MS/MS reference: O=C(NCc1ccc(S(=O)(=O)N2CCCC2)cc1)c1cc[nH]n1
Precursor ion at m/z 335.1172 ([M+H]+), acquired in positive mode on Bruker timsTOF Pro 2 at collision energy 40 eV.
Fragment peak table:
   mass/charge         I(rel)     annotation
============================================
        70.066              3         C4H8N+
        77.039              2          C6H5+
        79.055              3          C6H7+
        89.039              2          C7H5+
        94.041              7        C4H4N3+
        95.025             10       C4H3N2O+
       105.059              2         C7H7N+
       106.066              2         C7H8N+
       107.050              6
       118.066              4         C8H8N+
       122.060              8
       160.113            100
Ion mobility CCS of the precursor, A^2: 180.2
